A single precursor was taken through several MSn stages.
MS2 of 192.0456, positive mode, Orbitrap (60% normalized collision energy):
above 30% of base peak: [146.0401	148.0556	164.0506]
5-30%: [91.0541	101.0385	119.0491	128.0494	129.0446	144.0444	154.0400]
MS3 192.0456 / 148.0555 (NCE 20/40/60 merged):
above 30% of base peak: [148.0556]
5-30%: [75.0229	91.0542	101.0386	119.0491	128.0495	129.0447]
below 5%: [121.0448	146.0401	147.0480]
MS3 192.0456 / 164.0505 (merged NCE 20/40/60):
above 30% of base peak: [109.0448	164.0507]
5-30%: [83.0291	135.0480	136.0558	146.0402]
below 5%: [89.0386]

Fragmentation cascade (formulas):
C10H7FNO2+, minus CO2 gives C9H7FN+
C10H7FNO2+, minus CO gives C9H7FNO+
{"adduct": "[M+H]+", "formula": "C10H6FNO2", "smiles": "O=C(O)c1cnc2ccc(F)cc2c1"}
